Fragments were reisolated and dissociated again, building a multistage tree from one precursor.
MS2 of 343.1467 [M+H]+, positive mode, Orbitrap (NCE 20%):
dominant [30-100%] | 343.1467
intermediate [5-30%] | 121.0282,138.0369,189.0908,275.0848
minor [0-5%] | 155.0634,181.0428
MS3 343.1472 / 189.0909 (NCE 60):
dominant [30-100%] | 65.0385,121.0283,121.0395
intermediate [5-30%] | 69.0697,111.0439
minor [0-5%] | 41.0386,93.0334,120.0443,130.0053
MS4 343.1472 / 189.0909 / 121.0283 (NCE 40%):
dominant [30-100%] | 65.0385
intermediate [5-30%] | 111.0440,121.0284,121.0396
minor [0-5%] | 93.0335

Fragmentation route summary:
C19H23N2O2S+, minus C7H10N2S gives C12H13O2+, minus C5H8 gives C7H5O2+
Question: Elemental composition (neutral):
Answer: C19H22N2O2S
Question: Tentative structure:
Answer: CCc1ccc(C=NNC(=O)c2ccc(OC3CCCC3)cc2)s1
Question: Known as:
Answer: 4-(cyclopentyloxy)-N'-[(5-ethyl-2-thienyl)methylene]benzohydrazide
